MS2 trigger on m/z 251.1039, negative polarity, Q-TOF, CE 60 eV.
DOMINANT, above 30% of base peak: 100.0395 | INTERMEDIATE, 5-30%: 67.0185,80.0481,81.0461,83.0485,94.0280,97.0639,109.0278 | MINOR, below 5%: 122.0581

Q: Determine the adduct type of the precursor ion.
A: [M-H]-
Q: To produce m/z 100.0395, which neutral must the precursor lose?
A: C8H9NO2
Q: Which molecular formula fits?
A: C12H16N2O4
Q: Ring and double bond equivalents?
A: 6
Q: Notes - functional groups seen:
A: carboxylic acid, amide
Q: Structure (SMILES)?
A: Cc1noc(C)c1CCC(=O)NC1(C(=O)O)CC1
